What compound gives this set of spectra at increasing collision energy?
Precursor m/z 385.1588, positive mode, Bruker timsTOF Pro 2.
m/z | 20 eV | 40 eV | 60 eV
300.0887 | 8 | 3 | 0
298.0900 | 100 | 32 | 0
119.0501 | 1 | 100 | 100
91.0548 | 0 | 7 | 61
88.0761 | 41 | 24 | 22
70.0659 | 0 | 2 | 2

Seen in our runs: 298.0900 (C17H16NO2S+) tops the low-energy scan, 119.0501 (C8H7O+) tops the high-energy scan.
Which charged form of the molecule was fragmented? [M+H]+. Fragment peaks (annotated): 298.0900 C17H16NO2S+, 119.0501 C8H7O+, 91.0548 C7H7+, 88.0761 C4H10NO+. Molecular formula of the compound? C21H24N2O3S. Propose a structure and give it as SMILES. Cc1ccc(C(=O)Nc2sc3c(c2C(=O)N2CCOCC2)CCCC3)cc1. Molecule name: 4-methyl-N-[3-(morpholine-4-carbonyl)-4,5,6,7-tetrahydro-1-benzothiophen-2-yl]benzamide.
